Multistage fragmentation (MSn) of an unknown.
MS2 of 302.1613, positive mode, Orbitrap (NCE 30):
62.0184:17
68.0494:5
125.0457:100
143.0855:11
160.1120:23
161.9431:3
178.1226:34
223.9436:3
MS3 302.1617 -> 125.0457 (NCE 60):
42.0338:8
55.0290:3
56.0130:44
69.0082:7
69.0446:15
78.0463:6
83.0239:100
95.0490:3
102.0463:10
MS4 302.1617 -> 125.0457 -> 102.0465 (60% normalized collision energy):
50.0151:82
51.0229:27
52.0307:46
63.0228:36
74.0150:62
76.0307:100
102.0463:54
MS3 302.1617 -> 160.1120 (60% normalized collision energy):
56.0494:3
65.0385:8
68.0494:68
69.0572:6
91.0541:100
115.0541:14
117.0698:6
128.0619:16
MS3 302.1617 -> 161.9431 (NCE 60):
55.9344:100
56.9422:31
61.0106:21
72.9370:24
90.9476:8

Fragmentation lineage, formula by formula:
C15H20N5O2+ -(C11H15NO)-> C4H5N4O+
C15H20N5O2+ -(C4H6N4O2)-> C11H14N+
Adduct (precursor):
[M+H]+
What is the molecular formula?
C15H19N5O2
Can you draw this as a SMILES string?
Cn1nncc1NC(=O)N1CC(O)C(Cc2ccccc2)C1
